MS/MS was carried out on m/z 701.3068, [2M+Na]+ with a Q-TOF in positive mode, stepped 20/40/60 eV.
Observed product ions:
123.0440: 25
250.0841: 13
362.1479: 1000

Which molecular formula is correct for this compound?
C19H21N3O3
Give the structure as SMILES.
c1(C(=O)NC(c2ccccc2)c2noc(CCC)n2)cc(C)oc1C
